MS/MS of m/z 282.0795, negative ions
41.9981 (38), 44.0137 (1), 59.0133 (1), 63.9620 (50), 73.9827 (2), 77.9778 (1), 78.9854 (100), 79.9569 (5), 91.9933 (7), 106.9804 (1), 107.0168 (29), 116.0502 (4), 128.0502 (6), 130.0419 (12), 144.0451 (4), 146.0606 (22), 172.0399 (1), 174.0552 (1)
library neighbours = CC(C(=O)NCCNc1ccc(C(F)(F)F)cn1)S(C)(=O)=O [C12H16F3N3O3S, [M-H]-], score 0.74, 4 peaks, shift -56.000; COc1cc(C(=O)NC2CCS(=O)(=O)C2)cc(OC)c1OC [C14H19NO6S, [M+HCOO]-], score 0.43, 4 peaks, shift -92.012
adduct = [M-H]-
candidate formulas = C7H18N5O3PS (-0.1 ppm), C14H18FNS2 (+1.1 ppm), C13H17NO4S (-3.7 ppm), C9H10F5N5 (+4.0 ppm), C11H16F3NO2S (+4.9 ppm); 15 CHNOPSFCl formulas within 5 ppm
formula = C13H17NO4S
fragments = 146.0606 C9H8NO-; 107.0168 C3H7O2S-; 78.9854 CH3O2S-; 63.9620 O2S-; 41.9981 CNO-
smiles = CC(C(=O)NC1c2ccccc2CC1O)S(C)(=O)=O
instrument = Orbitrap ID-X
collision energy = NCE 60%
